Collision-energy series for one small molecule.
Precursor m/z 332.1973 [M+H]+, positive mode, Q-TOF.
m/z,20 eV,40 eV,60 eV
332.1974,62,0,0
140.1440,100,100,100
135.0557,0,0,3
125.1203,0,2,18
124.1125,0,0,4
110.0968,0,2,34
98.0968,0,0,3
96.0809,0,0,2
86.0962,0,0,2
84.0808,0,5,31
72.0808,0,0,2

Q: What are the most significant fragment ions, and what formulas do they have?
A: 140.1440 C9H18N+, 125.1203 C8H15N+, 110.0968 C7H12N+, 84.0808 C5H10N+
Q: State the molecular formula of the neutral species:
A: C18H25N3O3
Q: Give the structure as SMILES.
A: CC(C)C(C(=O)Nc1ccc2c(c1)NC(=O)CO2)N1CCCCC1
Q: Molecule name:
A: 3-methyl-N-(3-oxo-3,4-dihydro-2H-1,4-benzoxazin-6-yl)-2-(piperidin-1-yl)butanamide
